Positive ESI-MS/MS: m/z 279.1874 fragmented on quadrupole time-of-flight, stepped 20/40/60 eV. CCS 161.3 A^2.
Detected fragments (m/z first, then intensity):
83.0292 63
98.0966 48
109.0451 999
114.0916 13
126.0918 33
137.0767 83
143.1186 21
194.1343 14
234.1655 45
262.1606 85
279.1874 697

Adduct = [M+H]+
Formula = C16H23FN2O
Smiles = O=C(N)C1CCC(C)N(CC(C)c2ccc(F)cc2)C1
Name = 1-[2-(4-fluorophenyl)propyl]-6-methylpiperidine-3-carboxamide
